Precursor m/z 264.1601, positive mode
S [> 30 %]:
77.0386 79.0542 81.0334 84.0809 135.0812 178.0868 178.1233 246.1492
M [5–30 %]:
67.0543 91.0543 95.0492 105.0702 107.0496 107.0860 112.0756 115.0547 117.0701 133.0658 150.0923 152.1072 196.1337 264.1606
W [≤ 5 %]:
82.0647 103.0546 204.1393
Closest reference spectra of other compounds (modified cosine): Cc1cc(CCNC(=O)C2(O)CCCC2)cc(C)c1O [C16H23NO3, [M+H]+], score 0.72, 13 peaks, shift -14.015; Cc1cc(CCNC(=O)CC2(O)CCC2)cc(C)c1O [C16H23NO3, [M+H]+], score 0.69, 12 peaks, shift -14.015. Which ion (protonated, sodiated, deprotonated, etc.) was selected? [M+H]+. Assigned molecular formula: C15H21NO3. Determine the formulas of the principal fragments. 246.1492 C15H20NO2+, 135.0812 C9H11O+, 81.0334 C5H5O+. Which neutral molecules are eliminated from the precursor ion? H2O (water) to 246.1492. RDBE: 6. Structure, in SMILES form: O=C(CC1(O)CCC1)N1CCCCC1c1ccco1. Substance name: 1-[2-(furan-2-yl)piperidin-1-yl]-2-(1-hydroxycyclobutyl)ethan-1-one. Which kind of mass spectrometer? Bruker timsTOF Pro 2. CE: stepped 20/40/60 eV. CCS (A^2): 158.5.
